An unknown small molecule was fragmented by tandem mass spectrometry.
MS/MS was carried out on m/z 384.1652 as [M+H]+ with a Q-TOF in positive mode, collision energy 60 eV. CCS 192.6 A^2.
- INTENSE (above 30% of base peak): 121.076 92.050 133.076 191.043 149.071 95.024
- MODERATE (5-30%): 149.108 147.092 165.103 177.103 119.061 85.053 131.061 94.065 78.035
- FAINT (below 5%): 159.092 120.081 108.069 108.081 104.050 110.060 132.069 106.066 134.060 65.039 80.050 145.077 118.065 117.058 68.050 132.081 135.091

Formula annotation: C17H20F3N5O2. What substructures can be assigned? amide; pyridine; morpholine; pyrazole; trifluoromethyl. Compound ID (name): N-{[2-(morpholin-4-yl)pyridin-3-yl]methyl}-1-(3,3,3-trifluoropropyl)-1H-pyrazole-4-carboxamide. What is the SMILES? O=C(NCc1cccnc1N1CCOCC1)c1cnn(CCC(F)(F)F)c1.
